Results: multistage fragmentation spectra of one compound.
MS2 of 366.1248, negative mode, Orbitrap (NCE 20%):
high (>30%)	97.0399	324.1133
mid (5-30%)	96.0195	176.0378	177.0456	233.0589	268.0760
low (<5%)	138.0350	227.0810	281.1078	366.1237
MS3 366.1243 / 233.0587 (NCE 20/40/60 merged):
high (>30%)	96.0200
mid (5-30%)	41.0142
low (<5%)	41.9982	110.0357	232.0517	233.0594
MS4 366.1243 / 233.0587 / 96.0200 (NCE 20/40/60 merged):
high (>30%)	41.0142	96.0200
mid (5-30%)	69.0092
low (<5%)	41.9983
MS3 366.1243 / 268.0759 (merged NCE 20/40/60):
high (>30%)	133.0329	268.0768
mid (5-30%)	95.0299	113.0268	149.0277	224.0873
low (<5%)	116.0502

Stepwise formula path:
C20H17FN3O3-, minus C6H10FO2 gives C14H7N3O-
{"adduct": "[M-H]-", "formula": "C20H18FN3O3", "smiles": "Cc1cc(NC(=O)C(Cc2ccccc2)NC(=O)c2cccc(F)c2)no1"}
